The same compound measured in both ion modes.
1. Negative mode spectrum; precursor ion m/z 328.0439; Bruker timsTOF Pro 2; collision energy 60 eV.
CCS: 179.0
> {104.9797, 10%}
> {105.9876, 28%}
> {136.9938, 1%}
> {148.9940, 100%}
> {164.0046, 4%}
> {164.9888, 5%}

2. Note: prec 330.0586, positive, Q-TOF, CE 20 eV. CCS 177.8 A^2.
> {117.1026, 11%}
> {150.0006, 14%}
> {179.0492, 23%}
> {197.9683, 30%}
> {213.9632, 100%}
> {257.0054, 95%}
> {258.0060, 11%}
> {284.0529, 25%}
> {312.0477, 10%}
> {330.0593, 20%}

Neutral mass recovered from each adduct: 329.0512 from 328.0439 as [M-H]-; 329.0513 from 330.0586 as [M+H]+.
Question: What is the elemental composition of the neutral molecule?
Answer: C12H15N3O4S2
Question: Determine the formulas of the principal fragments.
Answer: from the [M-H]- precursor, 148.9940 C7H3NOS-
Question: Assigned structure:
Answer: CCNC(=O)C(C)NS(=O)(=O)c1ccc2[nH]c(=O)sc2c1
Question: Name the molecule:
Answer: N-ethyl-2-(2-oxo-2,3-dihydro-1,3-benzothiazole-6-sulfonamido)propanamide
